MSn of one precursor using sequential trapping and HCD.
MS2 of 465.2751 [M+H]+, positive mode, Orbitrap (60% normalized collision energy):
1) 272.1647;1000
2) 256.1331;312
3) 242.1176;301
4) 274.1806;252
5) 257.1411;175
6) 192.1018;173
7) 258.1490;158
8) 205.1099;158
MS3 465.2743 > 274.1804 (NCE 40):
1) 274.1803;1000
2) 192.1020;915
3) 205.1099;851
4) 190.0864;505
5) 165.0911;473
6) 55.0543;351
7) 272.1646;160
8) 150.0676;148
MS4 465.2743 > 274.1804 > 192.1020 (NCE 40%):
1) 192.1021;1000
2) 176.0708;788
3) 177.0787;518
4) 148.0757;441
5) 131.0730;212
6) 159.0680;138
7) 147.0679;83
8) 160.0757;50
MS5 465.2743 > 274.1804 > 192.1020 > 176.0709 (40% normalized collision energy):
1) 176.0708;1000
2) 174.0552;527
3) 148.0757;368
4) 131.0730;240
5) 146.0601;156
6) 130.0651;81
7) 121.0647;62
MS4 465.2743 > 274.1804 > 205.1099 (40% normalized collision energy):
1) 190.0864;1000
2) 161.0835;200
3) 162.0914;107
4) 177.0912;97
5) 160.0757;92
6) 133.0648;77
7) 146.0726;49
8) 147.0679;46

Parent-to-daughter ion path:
C28H37N2O4+ -(C11H13NO2)-> C17H24NO2+ -(C6H10)-> C11H14NO2+ -(CH4)-> C10H10NO2+
C28H37N2O4+ -(C11H13NO2)-> C17H24NO2+ -(C5H9)-> C12H15NO2+
{"formula": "C28H36N2O4", "class": "Alkaloids and derivatives > Emetine alkaloids", "smiles": "CCC1CN2CCc3cc(OC)c(OC)cc3C2CC1CC1=NCCc2cc(O)c(OC)cc21", "name": "Psychotrine"}
